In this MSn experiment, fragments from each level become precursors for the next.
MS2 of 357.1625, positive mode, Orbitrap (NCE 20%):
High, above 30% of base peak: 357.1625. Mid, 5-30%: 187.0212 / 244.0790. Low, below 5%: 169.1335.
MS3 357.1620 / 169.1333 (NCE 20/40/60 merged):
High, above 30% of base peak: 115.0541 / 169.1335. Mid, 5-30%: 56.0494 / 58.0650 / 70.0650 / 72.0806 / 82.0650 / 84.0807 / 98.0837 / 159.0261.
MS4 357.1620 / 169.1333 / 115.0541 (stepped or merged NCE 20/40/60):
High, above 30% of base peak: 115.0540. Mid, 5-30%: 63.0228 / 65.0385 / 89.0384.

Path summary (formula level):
C20H25N2O2S+, minus C11H8OS gives C9H17N2O+, minus H10N2O gives C9H7+
Adduct: [M+H]+
Formula: C20H24N2O2S
Name: 1-(oxolan-3-yl)-4-[4-(thiophen-3-yl)benzoyl]-1,4-diazepane
Smiles: O=C(c1ccc(-c2ccsc2)cc1)N1CCCN(C2CCOC2)CC1
